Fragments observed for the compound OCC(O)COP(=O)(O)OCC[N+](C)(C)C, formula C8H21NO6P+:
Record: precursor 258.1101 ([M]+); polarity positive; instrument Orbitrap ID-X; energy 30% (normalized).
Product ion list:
major, > 30 %: 104.107 [C5H14NO+]
moderate, 5–30 %: 86.096 [C5H12N+]; 125.000 [C2H6O4P+]; 184.074 [C5H15NO4P+]
minor, ≤ 5 %: 60.081 [C3H10N+]
